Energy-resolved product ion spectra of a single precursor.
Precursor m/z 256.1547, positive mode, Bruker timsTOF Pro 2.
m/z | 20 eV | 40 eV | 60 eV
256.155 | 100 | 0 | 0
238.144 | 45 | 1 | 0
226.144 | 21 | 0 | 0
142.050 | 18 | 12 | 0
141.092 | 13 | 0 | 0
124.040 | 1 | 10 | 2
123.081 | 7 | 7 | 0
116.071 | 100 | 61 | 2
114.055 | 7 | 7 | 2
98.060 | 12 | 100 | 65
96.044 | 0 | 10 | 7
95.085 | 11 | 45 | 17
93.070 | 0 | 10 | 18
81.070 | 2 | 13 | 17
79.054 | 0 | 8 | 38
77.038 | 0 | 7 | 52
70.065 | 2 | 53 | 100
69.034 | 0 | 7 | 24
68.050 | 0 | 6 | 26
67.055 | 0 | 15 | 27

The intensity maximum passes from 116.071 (C5H10NO2+) at low energy to 70.065 (C4H8N+) at high energy.
Ionization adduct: [M+H]+
Formula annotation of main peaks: 238.144 C13H20NO3+; 226.144 C12H20NO3+; 142.050 C6H8NO3+; 141.092 C8H13O2+; 124.040 C6H6NO2+; 116.071 C5H10NO2+; 98.060 C5H8NO+; 95.085 C7H11+
Molecular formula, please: C13H21NO4
Q: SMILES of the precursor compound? O=C(O)C1CCN(C(=O)CCC2CCOCC2)C1
What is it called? 1-[3-(oxan-4-yl)propanoyl]pyrrolidine-3-carboxylic acid
